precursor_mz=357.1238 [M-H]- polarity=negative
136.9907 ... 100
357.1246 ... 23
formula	C17H19ClN6O
rdbe	11
smiles	C(#N)c1cnc(C(=O)NC2CCCN(c3cc(C)nn3C)C2)c(Cl)c1
instrument	Bruker timsTOF Pro 2
collision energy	20 eV
ccs	190.4
